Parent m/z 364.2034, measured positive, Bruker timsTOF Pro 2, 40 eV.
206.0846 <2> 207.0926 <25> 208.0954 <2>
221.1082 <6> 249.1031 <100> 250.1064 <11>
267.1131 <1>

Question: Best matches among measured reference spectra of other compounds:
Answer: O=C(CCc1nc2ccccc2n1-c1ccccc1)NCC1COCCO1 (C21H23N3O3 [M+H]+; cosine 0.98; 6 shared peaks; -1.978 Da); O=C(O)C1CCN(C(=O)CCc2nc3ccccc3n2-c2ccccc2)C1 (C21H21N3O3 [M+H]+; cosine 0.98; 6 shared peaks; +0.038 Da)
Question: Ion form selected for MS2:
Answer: [M+H]+
Question: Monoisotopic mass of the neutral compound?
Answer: 363.1947
Question: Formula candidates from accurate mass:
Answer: C11H28ClF2N7O2 (0.0 ppm), C20H30NO3P (-0.6 ppm), C16H30ClF4NO (+2.5 ppm), C22H25N3O2 (+4.0 ppm), C16H27F6NO (-9.8 ppm); 41 CHNOPSFCl formulas within 10 ppm
Question: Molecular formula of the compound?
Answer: C22H25N3O2
Question: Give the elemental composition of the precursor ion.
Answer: C22H26N3O2+
Question: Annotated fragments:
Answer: 249.1031 C16H13N2O+; 221.1082 C15H13N2+; 207.0926 C14H11N2+
Question: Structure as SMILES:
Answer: CN(CC1(CO)CC1)C(=O)CCc1nc2ccccc2n1-c1ccccc1
